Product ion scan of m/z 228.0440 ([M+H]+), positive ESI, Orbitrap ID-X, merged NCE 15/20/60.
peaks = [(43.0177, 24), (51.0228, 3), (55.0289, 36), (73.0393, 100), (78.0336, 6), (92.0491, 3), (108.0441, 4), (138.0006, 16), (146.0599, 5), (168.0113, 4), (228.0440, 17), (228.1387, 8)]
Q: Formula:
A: C8H9N3O3S
Q: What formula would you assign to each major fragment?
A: 138.0006 C6H4NOS+; 78.0336 C5H4N+; 73.0393 C2H5N2O+; 55.0289 C2H3N2+; 43.0177 C2H3O+
Q: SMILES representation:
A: NNC(=O)CSc1ccccc1[N+](=O)[O-]
